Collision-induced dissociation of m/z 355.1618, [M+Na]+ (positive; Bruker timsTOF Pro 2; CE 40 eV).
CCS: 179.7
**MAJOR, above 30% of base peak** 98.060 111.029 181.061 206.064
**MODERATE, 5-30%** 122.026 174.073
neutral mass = 332.1736
formula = C18H24N2O4
rdbe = 8
smiles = COc1ccc(C2(NC(=O)CN3CCOCC3=O)CCCC2)cc1
name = N-[1-(4-methoxyphenyl)cyclopentyl]-2-(3-oxomorpholin-4-yl)acetamide
